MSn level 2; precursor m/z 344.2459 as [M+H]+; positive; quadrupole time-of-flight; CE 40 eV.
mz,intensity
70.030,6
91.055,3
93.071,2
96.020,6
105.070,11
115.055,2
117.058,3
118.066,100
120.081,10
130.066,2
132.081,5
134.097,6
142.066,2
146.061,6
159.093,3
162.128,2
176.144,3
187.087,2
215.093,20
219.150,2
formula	C19H29N5O
smiles	CC(C)N(C)Cc1ccccc1CNC(=O)c1cn(C(C)(C)C)nn1
